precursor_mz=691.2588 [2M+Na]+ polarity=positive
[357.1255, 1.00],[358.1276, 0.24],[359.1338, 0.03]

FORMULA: C17H22N2O3S
INSTRUMENT: Bruker timsTOF Pro 2
COLLISION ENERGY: 20 eV
CCS: 275.7
